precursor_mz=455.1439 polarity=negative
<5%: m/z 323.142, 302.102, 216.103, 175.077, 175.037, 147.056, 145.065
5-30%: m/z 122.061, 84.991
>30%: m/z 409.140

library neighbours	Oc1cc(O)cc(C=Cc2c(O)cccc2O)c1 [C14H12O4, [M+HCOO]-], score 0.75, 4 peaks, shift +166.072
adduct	[M+HCOO]-
neutral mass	410.1453
formula	C20H21F3N2O4
smiles	O=C(CCc1ccc(=O)[nH]c1)NC1(c2cccc(OC(F)(F)F)c2)CCOCC1
name	3-(6-oxo-1,6-dihydropyridin-3-yl)-N-{4-[3-(trifluoromethoxy)phenyl]oxan-4-yl}propanamide
instrument	Bruker timsTOF Pro 2
collision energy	20/40/60 eV combined
ccs	194.0
